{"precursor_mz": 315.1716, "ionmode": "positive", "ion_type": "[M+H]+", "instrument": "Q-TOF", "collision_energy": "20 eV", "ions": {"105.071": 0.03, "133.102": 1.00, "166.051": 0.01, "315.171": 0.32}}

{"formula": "C18H22N2O3", "precursor_ion": "C18H23N2O3+", "fragments": "133.102 C10H13+, 105.071 C8H9+", "smiles": "c1(C2CCCO2)ocnc1C(=O)NCc1ccc(C(C)C)cc1"}
